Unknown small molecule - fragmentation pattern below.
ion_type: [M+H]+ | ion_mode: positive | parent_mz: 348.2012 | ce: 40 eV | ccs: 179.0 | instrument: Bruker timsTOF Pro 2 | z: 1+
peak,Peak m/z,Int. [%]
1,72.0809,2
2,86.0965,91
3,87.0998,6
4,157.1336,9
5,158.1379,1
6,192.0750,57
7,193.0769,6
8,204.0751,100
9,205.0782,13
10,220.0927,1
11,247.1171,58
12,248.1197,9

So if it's [M+H]+, the molecule itself is 348.2012 - 1.0073 = 347.1939 Da.
25 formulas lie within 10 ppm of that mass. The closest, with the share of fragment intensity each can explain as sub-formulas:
C15H24F3N5O +1.8 ppm, 89%
C11H26N9O2P -2.3 ppm, 91%
C13H29N7S2 +3.9 ppm, 90%
C18H23F2N5 +5.1 ppm, 90%
Fragments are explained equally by C15H24F3N5O and C11H26N9O2P; identified formula C15H24F3N5O (+1.8 ppm, RDBE 5).
Formulas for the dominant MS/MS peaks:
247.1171 C10H14F3N4+, loss of C5H11NO
204.0751 C8H9F3N3+, loss of C7H16N2O
192.0750 C7H9F3N3+, loss of C8H16N2O
157.1336 C8H17N2O+, loss of C7H8F3N3
86.0965 C5H12N+, loss of C10H13F3N4O
Fragmentation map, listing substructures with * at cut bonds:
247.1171 *C(C)NCc1nnc2n1CC(C(F)(F)F)CC2
204.0751 *Cc1nnc2n1CC(C(F)(F)F)CC2
192.0750 *c1nnc2n1CC(C(F)(F)F)CC2
157.1336 *CNC(C)C(=O)N(CC)CC
These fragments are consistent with N,N-diethyl-2-({[6-(trifluoromethyl)-5H,6H,7H,8H-[1,2,4]triazolo[4,3-a]pyridin-3-yl]methyl}amino)propanamide, C15H24F3N5O (n1nc(CNC(C)C(=O)N(CC)CC)n2c1CCC(C(F)(F)F)C2).
